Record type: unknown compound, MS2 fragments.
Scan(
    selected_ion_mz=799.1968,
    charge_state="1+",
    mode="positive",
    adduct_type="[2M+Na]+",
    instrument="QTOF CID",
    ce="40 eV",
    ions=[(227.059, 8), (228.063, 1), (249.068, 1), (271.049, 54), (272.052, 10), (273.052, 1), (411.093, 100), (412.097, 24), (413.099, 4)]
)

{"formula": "C20H15F3N2O3", "smiles": "Cc1cc(=O)c(C(=O)OC(C)c2c(F)cccc2F)nn1-c1ccccc1F"}
